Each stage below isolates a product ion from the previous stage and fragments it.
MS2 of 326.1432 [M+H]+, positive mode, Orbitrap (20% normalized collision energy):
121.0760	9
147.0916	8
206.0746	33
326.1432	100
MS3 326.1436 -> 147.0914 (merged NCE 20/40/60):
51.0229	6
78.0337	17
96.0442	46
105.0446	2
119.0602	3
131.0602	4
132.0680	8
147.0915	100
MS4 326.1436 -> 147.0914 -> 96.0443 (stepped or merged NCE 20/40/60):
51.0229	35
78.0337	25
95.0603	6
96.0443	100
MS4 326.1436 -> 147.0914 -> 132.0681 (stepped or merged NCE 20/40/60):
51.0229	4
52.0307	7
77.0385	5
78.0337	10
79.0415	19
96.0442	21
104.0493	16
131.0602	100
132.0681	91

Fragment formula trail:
C17H20N5S+ -(C8H9N3S)-> C9H11N2+ -(CH3)-> C8H8N2+
Question: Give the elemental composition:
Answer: C17H19N5S
Question: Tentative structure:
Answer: CCc1cc2c(N3CCN(c4ccccn4)CC3)ncnc2s1
Question: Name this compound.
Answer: 6-Ethyl-4-(4-(pyridin-2-yl)piperazin-1-yl)thieno[2,3-d]pyrimidine
